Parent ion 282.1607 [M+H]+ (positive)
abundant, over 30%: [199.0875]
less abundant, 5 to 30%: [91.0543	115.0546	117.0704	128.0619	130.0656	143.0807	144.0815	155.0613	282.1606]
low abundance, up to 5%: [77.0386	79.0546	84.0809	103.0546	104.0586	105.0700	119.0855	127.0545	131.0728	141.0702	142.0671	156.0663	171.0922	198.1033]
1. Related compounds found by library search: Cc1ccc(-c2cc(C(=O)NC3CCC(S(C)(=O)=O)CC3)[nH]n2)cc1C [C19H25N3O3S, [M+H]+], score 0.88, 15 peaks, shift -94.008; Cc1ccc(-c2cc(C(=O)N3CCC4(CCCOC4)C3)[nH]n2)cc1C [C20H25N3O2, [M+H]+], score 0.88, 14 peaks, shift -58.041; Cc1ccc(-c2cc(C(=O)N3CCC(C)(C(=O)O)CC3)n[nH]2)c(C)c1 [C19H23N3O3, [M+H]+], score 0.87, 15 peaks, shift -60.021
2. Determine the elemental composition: C17H19N3O
3. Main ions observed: 199.0875 C12H11N2O+; 155.0613 C10H7N2+; 142.0671 C10H8N+; 91.0543 C7H7+; 84.0809 C5H10N+
4. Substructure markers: 77.0386 = phenyl
5. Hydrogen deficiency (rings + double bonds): 10
6. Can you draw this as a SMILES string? Cc1ccc(-c2cc(C(=O)N3CC4(CC4)C3)n[nH]2)c(C)c1
7. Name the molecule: 5-[5-(2,4-dimethylphenyl)-1H-pyrazole-3-carbonyl]-5-azaspiro[2.3]hexane
8. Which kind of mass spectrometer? Bruker timsTOF Pro 2
9. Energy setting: 20/40/60 eV combined
10. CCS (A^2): 172.4
